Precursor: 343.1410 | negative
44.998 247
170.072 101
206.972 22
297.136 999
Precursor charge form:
[M+HCOO]-
Possible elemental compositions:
C16H18N4O2 (-0.6 ppm), C9H18N10S (-2.9 ppm), C11H21F3N4S (-3.7 ppm); 16 CHNOPSFCl formulas within 5 ppm
State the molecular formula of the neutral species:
C16H18N4O2
Peak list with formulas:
297.136 C16H17N4O2-; 170.072 C10H8N3-
Q: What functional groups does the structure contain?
amide; alcohol; benzene ring; piperidine; pyrimidine
Structure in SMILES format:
NC(=O)C1(O)CCN(c2ccnc(-c3ccccc3)n2)CC1
Compound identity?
4-hydroxy-1-(2-phenylpyrimidin-4-yl)piperidine-4-carboxamide
Instrument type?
Orbitrap ID-X
CE:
20% (normalized)
